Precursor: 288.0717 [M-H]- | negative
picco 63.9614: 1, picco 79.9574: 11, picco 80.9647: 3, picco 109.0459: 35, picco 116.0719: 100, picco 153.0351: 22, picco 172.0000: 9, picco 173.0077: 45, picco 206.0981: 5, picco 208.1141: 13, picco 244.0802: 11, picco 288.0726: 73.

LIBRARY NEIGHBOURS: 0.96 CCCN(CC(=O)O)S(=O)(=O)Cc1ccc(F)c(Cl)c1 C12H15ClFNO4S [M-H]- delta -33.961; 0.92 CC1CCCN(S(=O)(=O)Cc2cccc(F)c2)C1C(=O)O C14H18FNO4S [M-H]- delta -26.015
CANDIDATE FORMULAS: C12H16FNO4S (+2.0 ppm), C9H17F2NO5S (-2.0 ppm), C12H19NO3S2 (-5.7 ppm), C13H17F2NS2 (+6.7 ppm); 36 CHNOPSFCl formulas within 10 ppm
FORMULA: C12H16FNO4S
FRAGMENTS: 244.0802 C11H15FNO2S-, 173.0077 C7H6FO2S-, 116.0719 C5H10NO2-, 109.0459 C7H6F-, 79.9574 O3S-
NEUTRAL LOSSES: CO2 (carbon dioxide) to 244.0802
RDBE: 5
SMILES: CCCN(CC(=O)O)S(=O)(=O)Cc1cccc(F)c1
NAME: 2-[N-propyl(3-fluorophenyl)methanesulfonamido]acetic acid
INSTRUMENT: Bruker timsTOF Pro 2
COLLISION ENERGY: 20 eV
CCS: 161.7
